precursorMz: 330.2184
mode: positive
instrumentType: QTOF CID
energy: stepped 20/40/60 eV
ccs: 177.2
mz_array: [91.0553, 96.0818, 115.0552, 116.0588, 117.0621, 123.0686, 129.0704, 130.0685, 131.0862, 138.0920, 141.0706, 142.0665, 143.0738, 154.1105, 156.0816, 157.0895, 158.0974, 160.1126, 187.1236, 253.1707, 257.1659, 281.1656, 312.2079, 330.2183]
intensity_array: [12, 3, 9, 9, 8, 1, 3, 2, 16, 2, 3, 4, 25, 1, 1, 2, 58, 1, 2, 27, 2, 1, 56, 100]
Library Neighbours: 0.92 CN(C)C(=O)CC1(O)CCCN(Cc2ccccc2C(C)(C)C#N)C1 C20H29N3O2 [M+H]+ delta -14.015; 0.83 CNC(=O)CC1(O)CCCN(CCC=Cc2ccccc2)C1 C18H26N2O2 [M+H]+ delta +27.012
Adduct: [M+H]+
Candidate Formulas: C11H29ClFN7O (+1.5 ppm), C19H27N3O2 (+2.4 ppm), C9H28FN9OS (-3.1 ppm), C14H28ClN7 (+5.0 ppm), C17H26F3N3 (+9.8 ppm); 20 CHNOPSFCl formulas within 10 ppm
Formula: C19H27N3O2
Smiles: CNC(=O)CC1(O)CCCN(Cc2ccccc2C(C)(C)C#N)C1
